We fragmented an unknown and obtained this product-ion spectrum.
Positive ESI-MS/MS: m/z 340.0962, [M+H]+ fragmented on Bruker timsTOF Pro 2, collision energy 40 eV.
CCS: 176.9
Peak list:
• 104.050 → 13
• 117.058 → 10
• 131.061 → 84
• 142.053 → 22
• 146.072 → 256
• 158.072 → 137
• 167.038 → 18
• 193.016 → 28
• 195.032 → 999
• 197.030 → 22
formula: C17H14ClN5O
groups: lactam, aniline nitrogen, benzene ring, aryl chloride
smiles: c1(NCc2ncnn2-c2ccccc2)ccc(Cl)c2c1C(=O)NC2
